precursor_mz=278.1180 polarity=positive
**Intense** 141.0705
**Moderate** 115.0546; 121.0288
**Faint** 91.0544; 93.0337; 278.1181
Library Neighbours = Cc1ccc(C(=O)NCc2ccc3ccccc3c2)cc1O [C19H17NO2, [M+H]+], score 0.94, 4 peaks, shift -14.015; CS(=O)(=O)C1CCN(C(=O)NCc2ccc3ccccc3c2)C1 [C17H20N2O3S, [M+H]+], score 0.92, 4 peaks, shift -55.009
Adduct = [M+H]+
Formula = C18H15NO2
Fragments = 141.0705 C11H9+; 121.0288 C7H5O2+
Smiles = O=C(NCc1ccc2ccccc2c1)c1cccc(O)c1
Instrument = Bruker timsTOF Pro 2
Collision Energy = 20/40/60 eV combined
Ccs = 170.1
